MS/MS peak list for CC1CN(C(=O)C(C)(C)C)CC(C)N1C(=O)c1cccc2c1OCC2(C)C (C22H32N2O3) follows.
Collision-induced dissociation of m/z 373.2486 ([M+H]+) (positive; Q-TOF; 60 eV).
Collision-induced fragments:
s, above 30% of base peak: [133.029 [C8H5O2+]; 175.076 [C11H11O2+]]
m, 5-30%: [91.054 [C7H7+]; 105.034 [C7H5O+]; 147.045 [C9H7O2+]]
w, below 5%: [77.038 [C6H5+]; 117.070 [C9H9+]; 119.086 [C9H11+]; 132.055]
CCS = 195.0
